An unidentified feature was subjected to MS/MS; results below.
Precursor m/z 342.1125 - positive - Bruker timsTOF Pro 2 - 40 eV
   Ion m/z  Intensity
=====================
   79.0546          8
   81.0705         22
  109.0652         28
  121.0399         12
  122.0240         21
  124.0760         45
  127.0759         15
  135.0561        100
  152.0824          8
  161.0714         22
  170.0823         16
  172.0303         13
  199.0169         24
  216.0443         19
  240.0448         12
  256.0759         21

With [M+H]+ as the ion type, we get M = 342.1125 - 1.0073 = 341.1052.
Elemental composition C14H19N3O5S (+2.0 ppm, RDBE 7), picked from 76 formulas within 10 ppm.
Product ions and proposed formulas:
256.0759 C10H14N3O3S+, loss of C4H6O2
216.0443 C7H10N3O3S+, loss of C7H10O2
199.0169 C7H7N2O3S+, loss of C7H13NO2
170.0823 C8H12NO3+, loss of C6H8N2O2S
161.0714 C9H9N2O+, loss of C5H11NO4S
127.0759 C7H11O2+, loss of C7H9N3O3S
124.0760 C7H10NO+, loss of C7H10N2O4S
109.0652 C7H9O+, loss of C7H11N3O4S
81.0705 C6H9+, loss of C8H11N3O5S
Fragment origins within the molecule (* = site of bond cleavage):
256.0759 *CC(*)(C)NC(=O)c1ccc(S(=O)(=O)NC)nc1
216.0443 *NC(=O)c1ccc(S(=O)(=O)NC)nc1
199.0169 *C(=O)c1ccc(S(=O)(=O)NC)nc1
170.0823 *C(=O)NC1(C)CC(C)(C)OC1=O
Answer: C14H19N3O5S, CNS(=O)(=O)c1ccc(C(=O)NC2(C)CC(C)(C)OC2=O)cn1
